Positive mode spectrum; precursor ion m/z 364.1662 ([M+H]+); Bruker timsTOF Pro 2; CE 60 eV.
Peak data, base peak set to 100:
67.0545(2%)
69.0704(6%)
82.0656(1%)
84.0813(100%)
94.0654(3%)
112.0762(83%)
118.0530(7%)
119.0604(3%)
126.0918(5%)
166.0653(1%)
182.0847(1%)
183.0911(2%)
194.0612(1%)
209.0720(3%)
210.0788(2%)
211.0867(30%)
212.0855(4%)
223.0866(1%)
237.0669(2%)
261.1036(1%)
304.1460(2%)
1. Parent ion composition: C21H22N3O3+
2. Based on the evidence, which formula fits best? C21H21N3O3
3. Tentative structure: CC(=O)N1CCCC(C(=O)Nc2ccc(-c3nc4ccccc4o3)cc2)C1
